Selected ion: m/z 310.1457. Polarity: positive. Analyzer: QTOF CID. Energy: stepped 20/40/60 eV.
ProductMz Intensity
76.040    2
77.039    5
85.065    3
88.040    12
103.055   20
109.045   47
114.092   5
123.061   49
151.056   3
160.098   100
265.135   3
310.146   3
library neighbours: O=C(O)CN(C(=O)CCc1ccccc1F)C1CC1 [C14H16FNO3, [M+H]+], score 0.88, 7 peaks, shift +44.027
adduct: [M+H]+
neutral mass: 309.1376
candidate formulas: C16H20FNO4 (+2.5 ppm), C16H23NO3S (-4.7 ppm), C19H19NO3 (+6.2 ppm); 29 CHNOPSFCl formulas within 10 ppm
formula: C16H20FNO4
fragments: 160.098 C7H14NO3+; 123.061 C8H8F+; 114.092 C6H12NO+; 109.045 C7H6F+; 88.040 C3H6NO2+
diagnostic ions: 109.045 = fluorobenzyl; 77.039 = phenyl
smiles: O=C(O)CN(C(=O)CCc1ccc(F)cc1)C1CCOCC1
